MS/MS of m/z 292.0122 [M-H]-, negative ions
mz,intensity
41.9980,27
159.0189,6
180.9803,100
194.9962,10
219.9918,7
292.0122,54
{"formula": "C12H8ClN3O4", "fragments": "194.9962 C8H4ClN2O2-, 180.9803 C7H2ClN2O2-, 41.9980 CNO-", "smiles": "O=C1CCC(N2C(=O)c3ccnc(Cl)c3C2=O)C(=O)N1", "instrument": "Orbitrap ID-X", "collision_energy": "merged NCE 20/30/60"}
